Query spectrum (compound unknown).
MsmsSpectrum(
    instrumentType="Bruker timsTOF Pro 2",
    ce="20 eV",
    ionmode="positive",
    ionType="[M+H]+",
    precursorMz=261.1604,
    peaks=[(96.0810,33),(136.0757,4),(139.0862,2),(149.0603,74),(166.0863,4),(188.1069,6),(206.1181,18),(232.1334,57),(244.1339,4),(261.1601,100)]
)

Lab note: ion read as [M+H]+, so M = 261.1604 - 1.0073 = 260.1531 Da.
Even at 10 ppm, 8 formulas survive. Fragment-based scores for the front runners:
C8H20N8S -0.2 ppm, 95%
C15H20N2O2 +2.5 ppm, 100%
C10H21ClN6 +5.8 ppm, 63%
Selected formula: C15H20N2O2 (error +2.5 ppm, RDBE 7).
Explained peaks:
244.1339 C15H18NO2+, loss of ammonia (H3N)
232.1334 C14H18NO2+, loss of CH3N
206.1181 C12H16NO2+, loss of C3H5N
188.1069 C12H14NO+, loss of C3H7NO
166.0863 C9H12NO2+, loss of C6H9N
149.0603 C9H9O2+, loss of C6H12N2
136.0757 C8H10NO+, loss of C7H11NO
96.0810 C6H10N+, loss of C9H11NO2
Fragment-to-structure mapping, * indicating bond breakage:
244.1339 *C1CC12CC(NC(=O)c1cc3c(o1)CCCC3)C2
232.1334 *CC1(*)CC(NC(=O)c2cc3c(o2)CCCC3)C1
206.1181 *CC(C*)NC(=O)c1cc2c(o1)CCCC2
166.0863 *NC(=O)c1cc2c(o1)CCCC2
Assigned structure NC1CC12CC(NC(=O)c1cc3c(o1)CCCC3)C2; molecular formula C15H20N2O2.
